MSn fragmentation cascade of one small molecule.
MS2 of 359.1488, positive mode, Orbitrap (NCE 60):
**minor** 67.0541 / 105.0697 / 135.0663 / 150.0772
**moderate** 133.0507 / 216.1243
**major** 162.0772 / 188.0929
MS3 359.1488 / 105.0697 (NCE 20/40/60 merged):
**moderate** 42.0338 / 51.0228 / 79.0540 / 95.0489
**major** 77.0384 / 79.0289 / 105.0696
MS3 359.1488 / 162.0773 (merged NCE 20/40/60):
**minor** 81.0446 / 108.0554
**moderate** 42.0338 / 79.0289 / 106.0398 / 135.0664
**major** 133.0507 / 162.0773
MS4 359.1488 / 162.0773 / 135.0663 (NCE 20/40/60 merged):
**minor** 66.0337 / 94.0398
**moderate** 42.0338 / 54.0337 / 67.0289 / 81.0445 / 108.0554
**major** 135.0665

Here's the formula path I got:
C16H20ClN8+, minus C9H12ClN3 gives C7H8N5+, minus CHN gives C6H7N4+
Precursor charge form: [M+H]+
What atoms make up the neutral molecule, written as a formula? C16H19ClN8
What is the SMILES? CN(c1ncc(Cl)cn1)C1CCN(c2ncnc3c2ncn3C)CC1
